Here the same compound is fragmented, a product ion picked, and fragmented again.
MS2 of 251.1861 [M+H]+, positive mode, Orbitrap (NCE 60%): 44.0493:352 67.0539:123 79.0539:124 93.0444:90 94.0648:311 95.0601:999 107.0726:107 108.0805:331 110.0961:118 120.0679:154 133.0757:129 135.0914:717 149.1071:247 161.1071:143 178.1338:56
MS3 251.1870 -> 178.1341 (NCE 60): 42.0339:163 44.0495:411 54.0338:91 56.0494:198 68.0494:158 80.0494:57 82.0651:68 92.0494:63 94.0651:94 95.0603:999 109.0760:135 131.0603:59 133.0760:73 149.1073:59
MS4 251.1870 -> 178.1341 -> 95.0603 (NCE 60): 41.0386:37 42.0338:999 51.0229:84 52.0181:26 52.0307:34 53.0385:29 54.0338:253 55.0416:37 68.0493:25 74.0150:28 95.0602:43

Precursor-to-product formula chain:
C13H23N4O+ -(C3H7NO)-> C10H16N3+ -(C5H9N)-> C5H7N2+
FORMULA	C13H22N4O
SMILES	CC(=O)NCC1CCCN(C)C1c1cnn(C)c1
